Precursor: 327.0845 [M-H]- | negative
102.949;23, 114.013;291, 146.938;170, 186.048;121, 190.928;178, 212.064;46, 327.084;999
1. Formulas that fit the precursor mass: C12H14F2N6OS (0.0 ppm), C14H12N6O4 (-0.7 ppm), C7H17F4N4O4P (-1.8 ppm), C9H21ClN6OS2 (+3.3 ppm), C7H9F5N10 (-4.3 ppm); 40 CHNOPSFCl formulas within 5 ppm
2. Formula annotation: C12H14F2N6OS
3. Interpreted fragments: 212.064 C9H8F2N3O-, 186.048 C7H6F2N3O-, 114.013 C3H4N3S-
4. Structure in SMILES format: Cc1nsc(N2CCN(c3nc(C(F)F)cc(=O)[nH]3)CC2)n1
5. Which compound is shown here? 6-(difluoromethyl)-2-[4-(3-methyl-1,2,4-thiadiazol-5-yl)piperazin-1-yl]-3,4-dihydropyrimidin-4-one
6. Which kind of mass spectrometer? Orbitrap ID-X
7. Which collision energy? 20% (normalized)
